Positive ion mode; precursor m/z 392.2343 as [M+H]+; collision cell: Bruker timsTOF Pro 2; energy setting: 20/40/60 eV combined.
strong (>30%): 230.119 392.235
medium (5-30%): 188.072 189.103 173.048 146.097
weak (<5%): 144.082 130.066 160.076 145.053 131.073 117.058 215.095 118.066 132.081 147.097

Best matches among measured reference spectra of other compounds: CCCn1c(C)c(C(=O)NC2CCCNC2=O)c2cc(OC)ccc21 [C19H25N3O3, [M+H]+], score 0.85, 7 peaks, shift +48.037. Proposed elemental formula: C24H29N3O2. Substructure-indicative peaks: 130.066 = indolylmethyl (quinolinium). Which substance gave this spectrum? 5-methoxy-2-methyl-1-propyl-3-[4-(pyridin-4-yl)piperidine-1-carbonyl]-1H-indole. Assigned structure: c1(OC)ccc2c(c1)c(C(=O)N1CCC(c3ccncc3)CC1)c(C)n2CCC.
